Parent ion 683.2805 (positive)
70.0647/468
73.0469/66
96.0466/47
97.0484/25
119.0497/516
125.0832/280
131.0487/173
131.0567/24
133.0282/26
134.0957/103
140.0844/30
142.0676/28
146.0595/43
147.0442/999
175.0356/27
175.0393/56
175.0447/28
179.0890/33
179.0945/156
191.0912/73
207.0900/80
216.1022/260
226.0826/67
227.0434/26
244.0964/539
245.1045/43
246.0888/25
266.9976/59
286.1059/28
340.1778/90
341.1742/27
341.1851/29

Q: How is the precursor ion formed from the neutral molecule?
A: [2M+H]+
Q: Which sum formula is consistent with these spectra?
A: C18H19N3O4
Q: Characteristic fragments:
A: 70.0647 = pyrrolinium (proline/pyrrolidine immonium)
Q: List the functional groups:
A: lactone, amide, benzene ring, pyrrolidine
Q: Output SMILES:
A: CCc1nc(C2CCCN2C(=O)C2Cc3ccccc3C(=O)O2)no1
Q: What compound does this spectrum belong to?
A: 3-[2-(5-ethyl-1,2,4-oxadiazol-3-yl)pyrrolidine-1-carbonyl]-3,4-dihydro-1H-2-benzopyran-1-one
Q: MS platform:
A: Bruker timsTOF Pro 2
Q: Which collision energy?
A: 60 eV
Q: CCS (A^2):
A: 240.9
